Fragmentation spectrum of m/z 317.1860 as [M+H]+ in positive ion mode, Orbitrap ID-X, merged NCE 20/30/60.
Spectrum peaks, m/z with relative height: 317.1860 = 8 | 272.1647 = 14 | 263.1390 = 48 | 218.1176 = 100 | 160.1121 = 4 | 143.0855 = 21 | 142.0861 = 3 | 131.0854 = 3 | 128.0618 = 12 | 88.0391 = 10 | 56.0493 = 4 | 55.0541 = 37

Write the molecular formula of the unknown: C18H24N2O3. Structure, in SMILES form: NC(=O)C1(c2ccccc2)CCN(C(=O)COCC2CC2)CC1.
